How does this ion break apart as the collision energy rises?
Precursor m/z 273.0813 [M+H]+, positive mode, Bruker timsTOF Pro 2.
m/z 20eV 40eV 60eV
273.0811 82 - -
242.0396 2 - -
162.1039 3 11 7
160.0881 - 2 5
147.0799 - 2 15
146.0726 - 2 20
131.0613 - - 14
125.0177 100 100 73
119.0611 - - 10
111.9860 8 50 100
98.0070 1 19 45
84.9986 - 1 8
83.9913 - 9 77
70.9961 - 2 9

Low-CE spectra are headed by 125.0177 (C5H5N2S+); high-CE spectra are headed by 111.9860 (C4H2NOS+).
- Main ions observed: 162.1039 C9H12N3+, 146.0726 C8H8N3+, 131.0613 C8H7N2+, 125.0177 C5H5N2S+, 119.0611 C7H7N2+, 111.9860 C4H2NOS+, 83.9913 C3H2NS+
- Anyone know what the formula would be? C13H12N4OS
- Which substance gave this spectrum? N-methyl-N-(1-methyl-1H-1,3-benzodiazol-2-yl)-1,3-thiazole-4-carboxamide
- Enter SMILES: CN(C(=O)c1cscn1)c1nc2ccccc2n1C
